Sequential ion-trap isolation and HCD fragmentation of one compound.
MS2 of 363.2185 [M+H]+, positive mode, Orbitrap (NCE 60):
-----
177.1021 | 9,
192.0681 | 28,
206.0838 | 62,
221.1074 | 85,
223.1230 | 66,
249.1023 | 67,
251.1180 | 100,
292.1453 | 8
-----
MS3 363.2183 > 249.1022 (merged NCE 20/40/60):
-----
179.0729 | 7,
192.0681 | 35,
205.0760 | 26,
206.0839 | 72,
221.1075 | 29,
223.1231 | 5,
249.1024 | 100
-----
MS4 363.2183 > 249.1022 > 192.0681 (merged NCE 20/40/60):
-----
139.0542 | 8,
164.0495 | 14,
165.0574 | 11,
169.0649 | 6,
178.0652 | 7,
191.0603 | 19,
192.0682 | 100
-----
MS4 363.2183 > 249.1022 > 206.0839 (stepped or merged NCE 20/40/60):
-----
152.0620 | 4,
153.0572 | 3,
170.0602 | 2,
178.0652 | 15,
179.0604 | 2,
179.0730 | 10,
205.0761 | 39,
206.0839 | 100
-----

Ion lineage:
C22H27N4O+ -(C6H14N2)-> C16H13N2O+ -(C3H5O)-> C13H8N2+
C22H27N4O+ -(C6H14N2)-> C16H13N2O+ -(C2H3O)-> C14H10N2+
Elemental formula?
C22H26N4O
Inferred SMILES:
CCc1ccc(-c2cn3cc(C(=O)N4CCCN(C)CC4)ccc3n2)cc1
Give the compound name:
1-[2-(4-ETHYLPHENYL)IMIDAZO[1,2-A]PYRIDINE-6-CARBONYL]-4-METHYL-1,4-DIAZEPANE
